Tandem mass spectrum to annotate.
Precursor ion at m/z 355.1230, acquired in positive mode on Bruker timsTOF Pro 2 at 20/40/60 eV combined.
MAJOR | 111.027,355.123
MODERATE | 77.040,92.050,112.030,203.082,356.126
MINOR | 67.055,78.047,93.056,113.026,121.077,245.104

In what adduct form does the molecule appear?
[M+H]+
Give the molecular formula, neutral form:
C18H18N4O2S
Groups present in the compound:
lactam, pyridine, thiophene
SMILES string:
Cc1ccc(Cc2noc(C3CC(=O)N(Cc4ccccn4)C3)n2)s1
